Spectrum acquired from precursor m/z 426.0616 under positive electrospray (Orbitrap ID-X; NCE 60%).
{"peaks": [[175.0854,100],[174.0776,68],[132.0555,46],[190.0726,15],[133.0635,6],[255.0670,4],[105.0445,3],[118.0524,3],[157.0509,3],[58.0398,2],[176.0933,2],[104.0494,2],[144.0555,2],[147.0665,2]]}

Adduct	[M+H]+
Neutral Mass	425.0540
Candidate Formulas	C19H14F3NO5S (-0.4 ppm), C15H13F2N7O2S2 (+0.7 ppm), C14H24Cl2F2NO3PS (-3.9 ppm), C18H12N5O6P (+4.2 ppm), C14H10ClF2N9O3 (-4.7 ppm); 127 CHNOPSFCl formulas within 5 ppm
Formula	C15H13F2N7O2S2
Class	Benzenoids > Benzene and substituted derivatives > Benzenesulfonamides
Name	Cdk1/2 Inhibitor III
Smiles	Nc1nc(Nc2ccc(S(N)(=O)=O)cc2)nn1C(=S)Nc1c(F)cccc1F
